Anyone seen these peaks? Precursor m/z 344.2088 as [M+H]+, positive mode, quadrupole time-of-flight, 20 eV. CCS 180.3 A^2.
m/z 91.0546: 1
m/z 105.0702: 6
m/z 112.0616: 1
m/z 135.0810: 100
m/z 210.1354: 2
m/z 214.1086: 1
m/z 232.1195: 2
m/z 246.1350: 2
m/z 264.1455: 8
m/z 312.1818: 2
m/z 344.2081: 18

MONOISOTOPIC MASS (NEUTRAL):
343.2008
Which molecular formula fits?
C18H25N5O2
Key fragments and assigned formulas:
264.1455 C12H18N5O2+, 135.0810 C9H11O+, 105.0702 C8H9+
Assigned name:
9-(1-{[4-(methoxymethyl)phenyl]methyl}-1H-1,2,3,4-tetrazol-5-yl)-6-oxa-9-azaspiro[3.6]decane
SMILES:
COCc1ccc(Cn2nnnc2N2CCOCC3(CCC3)C2)cc1
